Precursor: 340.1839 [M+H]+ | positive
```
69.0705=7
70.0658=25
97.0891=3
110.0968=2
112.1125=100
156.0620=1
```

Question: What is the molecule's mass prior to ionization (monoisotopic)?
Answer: 339.1758
Question: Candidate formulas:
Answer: C17H23F2N3O2 (+2.3 ppm), C11H26ClN7O3 (-5.7 ppm), C12H21F4N7 (-8.4 ppm); 31 CHNOPSFCl formulas within 10 ppm
Question: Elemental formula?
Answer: C17H23F2N3O2
Question: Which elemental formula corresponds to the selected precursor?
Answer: C17H24F2N3O2+
Question: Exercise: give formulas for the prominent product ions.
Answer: 112.1125 C7H14N+; 70.0658 C4H8N+; 69.0705 C5H9+
Question: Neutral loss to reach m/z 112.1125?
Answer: C10H10F2N2O2
Question: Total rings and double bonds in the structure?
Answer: 7
Question: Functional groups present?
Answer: amide; tertiary amine; benzene ring; piperidine; aryl fluoride
Question: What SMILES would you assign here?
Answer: CNC(=O)C(NC(=O)CN1CCC(C)CC1)c1ccc(F)c(F)c1
Question: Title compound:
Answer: 2-(3,4-difluorophenyl)-N-methyl-2-[2-(4-methylpiperidin-1-yl)acetamido]acetamide
Question: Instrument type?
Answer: Bruker timsTOF Pro 2
Question: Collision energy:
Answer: 60 eV
Question: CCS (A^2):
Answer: 187.1
